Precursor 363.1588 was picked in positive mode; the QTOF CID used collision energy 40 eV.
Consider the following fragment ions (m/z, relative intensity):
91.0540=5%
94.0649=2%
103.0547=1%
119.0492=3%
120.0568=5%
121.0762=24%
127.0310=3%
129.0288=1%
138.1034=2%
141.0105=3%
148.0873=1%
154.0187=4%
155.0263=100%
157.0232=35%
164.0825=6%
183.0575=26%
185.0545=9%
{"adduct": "[M+H]+", "formula": "C18H23ClN4O2", "smiles": "C1Cc2[nH]ncc2CC1NC(=O)NCCc1cc(Cl)ccc1OCC"}
